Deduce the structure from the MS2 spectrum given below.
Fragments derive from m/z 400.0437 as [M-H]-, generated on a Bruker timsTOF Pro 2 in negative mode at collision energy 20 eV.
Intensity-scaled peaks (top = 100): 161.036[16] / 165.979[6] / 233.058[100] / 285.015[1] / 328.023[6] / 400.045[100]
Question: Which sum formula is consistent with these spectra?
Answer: C18H15N3O4S2
Question: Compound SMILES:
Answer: O=C(O)CCNC(=O)c1ccc(NC(=O)c2cnc(-c3ccsc3)s2)cc1
